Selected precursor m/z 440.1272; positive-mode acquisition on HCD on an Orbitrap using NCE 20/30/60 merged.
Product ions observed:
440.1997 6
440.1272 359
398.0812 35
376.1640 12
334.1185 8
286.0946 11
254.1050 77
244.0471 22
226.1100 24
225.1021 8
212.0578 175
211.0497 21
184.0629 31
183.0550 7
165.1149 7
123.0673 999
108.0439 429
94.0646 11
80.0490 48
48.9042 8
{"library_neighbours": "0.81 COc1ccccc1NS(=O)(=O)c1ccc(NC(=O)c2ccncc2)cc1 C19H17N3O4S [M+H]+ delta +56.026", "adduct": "[M+H]+", "formula": "C22H21N3O5S", "precursor_ion": "C22H22N3O5S+", "smiles": "c1cc(S(=O)(=O)Nc2ccccc2OC)cc2c1Oc1cccnc1N(CCC)C2=O"}
